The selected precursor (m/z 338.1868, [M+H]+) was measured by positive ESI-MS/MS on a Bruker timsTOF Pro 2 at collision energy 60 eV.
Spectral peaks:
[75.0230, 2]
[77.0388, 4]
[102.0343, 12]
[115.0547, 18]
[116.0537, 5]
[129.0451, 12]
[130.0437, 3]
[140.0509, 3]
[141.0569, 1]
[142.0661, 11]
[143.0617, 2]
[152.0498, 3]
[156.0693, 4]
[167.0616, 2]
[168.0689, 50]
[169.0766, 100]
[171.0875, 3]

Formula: C20H23N3O2
Smiles: O=C(c1nc2ccccc2nc1C1CC1)N1CCC(C2CCOC2)C1
Name: 2-cyclopropyl-3-[3-(oxolan-3-yl)pyrrolidine-1-carbonyl]quinoxaline
